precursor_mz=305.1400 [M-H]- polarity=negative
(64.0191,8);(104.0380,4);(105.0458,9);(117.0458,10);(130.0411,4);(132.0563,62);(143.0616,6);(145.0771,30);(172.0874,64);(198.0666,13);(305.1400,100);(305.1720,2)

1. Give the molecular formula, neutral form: C18H18N4O
2. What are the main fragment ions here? 198.0666 C11H8N3O-; 172.0874 C10H10N3-; 145.0771 C9H9N2-; 143.0616 C9H7N2-; 132.0563 C7H6N3-; 117.0458 C7H5N2-; 105.0458 C6H5N2-; 64.0191 C4H2N-
3. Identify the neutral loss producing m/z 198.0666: C7H9N
4. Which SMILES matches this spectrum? Cc1cc(NC2CCC(=O)NC2c2ccccc2)ncc1C#N
5. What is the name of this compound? rac-4-methyl-6-{[(2R,3S)-6-oxo-2-phenylpiperidin-3-yl]amino}pyridine-3-carbonitrile
6. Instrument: Orbitrap ID-X
7. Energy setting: stepped or merged NCE 20/30/60
